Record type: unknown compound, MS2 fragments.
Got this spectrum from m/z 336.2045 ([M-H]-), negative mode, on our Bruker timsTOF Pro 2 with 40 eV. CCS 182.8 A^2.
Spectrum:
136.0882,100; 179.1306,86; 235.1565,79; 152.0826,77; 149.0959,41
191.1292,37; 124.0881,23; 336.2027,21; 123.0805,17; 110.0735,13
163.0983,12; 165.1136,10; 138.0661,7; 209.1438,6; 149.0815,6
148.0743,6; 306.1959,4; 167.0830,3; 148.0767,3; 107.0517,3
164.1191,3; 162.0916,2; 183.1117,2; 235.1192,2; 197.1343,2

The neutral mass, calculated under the [M-H]- assumption, is 336.2045 + 1.0073 = 337.2118 Da.
Elemental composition C16H27N5O3 (+1.1 ppm, RDBE 6), picked from 16 formulas within 10 ppm.
Observed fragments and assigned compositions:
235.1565 C12H19N4O-, loss of C4H7NO2
191.1292 C10H15N4-, loss of C6H11NO3
179.1306 C9H15N4-, loss of C7H11NO3
152.0826 C7H10N3O-, loss of C9H16N2O2
136.0882 C7H10N3-, loss of C9H16N2O3
Proposed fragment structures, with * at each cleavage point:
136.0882 *CC(*)c1nc(CCC)n[nH]1
Answer: C16H27N5O3, C1(CNC(=O)CN2CCOC(c3nc(CCC)n[nH]3)C2)CCOC1
